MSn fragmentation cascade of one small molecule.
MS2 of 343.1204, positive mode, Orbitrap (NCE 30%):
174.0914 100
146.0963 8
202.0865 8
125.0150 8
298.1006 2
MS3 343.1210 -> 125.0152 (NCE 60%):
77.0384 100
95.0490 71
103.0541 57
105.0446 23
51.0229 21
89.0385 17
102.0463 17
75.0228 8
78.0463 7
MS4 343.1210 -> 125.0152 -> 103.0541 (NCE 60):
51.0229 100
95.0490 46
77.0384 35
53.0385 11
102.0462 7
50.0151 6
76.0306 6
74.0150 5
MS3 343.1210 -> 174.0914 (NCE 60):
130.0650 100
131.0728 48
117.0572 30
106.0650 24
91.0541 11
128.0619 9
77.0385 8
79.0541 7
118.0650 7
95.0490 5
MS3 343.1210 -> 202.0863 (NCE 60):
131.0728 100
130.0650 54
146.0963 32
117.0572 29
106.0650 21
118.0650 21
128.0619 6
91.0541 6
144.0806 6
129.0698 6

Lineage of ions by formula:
C19H20ClN2O2+ -(C12H14N2O2)-> C7H6Cl+
C19H20ClN2O2+ -(C8H8ClNO)-> C11H12NO+
C19H20ClN2O2+ -(C7H8ClN)-> C12H12NO2+
{"adduct": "[M+H]+", "formula": "C19H19ClN2O2", "smiles": "c1ccc2c(c1)C(C)(C)C(=O)N2CC(=O)NCc1ccccc1Cl", "name": "N-[(2-CHLOROPHENYL)METHYL]-2-(3,3-DIMETHYL-2-OXO-2,3-DIHYDRO-1H-INDOL-1-YL)ACETAMIDE"}
